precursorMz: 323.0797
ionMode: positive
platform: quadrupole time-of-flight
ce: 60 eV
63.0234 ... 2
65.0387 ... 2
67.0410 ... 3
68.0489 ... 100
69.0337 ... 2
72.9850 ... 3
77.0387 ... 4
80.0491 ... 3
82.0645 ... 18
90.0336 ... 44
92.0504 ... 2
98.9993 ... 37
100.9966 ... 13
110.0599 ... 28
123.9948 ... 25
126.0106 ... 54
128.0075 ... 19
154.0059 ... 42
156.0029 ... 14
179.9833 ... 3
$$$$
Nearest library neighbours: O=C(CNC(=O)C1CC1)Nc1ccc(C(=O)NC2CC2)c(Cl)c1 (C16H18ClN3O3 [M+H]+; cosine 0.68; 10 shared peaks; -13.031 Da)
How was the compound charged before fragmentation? [M+H]+
Candidate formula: C15H15ClN2O4
Can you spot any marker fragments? 77.0387 = phenyl
Give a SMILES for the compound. Cc1noc(C)c1CCC(=O)Nc1cc(Cl)ccc1C(=O)O
